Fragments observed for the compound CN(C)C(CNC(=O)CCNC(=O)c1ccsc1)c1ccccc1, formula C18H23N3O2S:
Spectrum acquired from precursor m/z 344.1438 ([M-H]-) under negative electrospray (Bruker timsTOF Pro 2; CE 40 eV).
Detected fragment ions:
Product m/z,Abundance
126.0014,1.00
134.0063,0.09
116.0504,0.06
217.1320,0.05
197.0382,0.05
CCS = 183.5
